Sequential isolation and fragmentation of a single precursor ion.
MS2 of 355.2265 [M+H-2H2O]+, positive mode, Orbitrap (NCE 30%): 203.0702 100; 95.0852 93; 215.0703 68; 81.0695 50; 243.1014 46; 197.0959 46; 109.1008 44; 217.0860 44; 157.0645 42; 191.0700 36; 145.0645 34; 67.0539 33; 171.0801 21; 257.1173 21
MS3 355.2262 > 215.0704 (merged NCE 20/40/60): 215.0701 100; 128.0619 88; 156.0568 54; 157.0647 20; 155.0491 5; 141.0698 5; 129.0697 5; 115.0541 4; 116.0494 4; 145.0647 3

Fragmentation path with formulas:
C23H31O3+ -(C10H20)-> C13H11O3+
Question: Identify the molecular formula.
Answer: C23H34O5
Question: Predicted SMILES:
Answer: CCCCCC(O)CCC1C(O)CC2Cc3c(cccc3OCC(=O)O)CC21
Question: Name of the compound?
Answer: Treprostinil
